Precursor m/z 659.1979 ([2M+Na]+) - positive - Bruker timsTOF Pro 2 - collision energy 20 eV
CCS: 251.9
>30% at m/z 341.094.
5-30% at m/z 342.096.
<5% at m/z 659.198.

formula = C16H18N2O3S
